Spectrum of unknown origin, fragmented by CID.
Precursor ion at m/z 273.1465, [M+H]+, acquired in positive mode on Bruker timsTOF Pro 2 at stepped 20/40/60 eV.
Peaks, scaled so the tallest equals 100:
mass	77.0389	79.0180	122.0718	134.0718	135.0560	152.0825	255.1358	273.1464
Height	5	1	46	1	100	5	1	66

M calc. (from [M+H]+): 273.1465 - 1.0073 = 272.1392 Da
Got 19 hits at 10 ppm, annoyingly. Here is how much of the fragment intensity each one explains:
C10H17FN6O2 -1.8 ppm, 100%
C13H16N6O +2.4 ppm, 100%
C11H21N4O2P -3.6 ppm, 100%
C10H20N6OS -9.9 ppm, 100%
Equal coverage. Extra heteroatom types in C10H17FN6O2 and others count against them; C13H16N6O stands (+2.4 ppm, RDBE 9).
Formulas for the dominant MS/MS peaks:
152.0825 C7H10N3O+, loss of C6H7N3
135.0560 C7H7N2O+, loss of C6H10N4
122.0718 C6H8N3+, loss of C7H9N3O
Cleaved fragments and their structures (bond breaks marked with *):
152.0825 *NC(=O)c1cc2n(n1)CCC2
135.0560 *C(=O)c1cc2n(n1)CCC2
122.0718 *C1CCCn2ncnc21
Note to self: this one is O=C(NC1CCCn2ncnc21)c1cc2n(n1)CCC2, C13H16N6O.
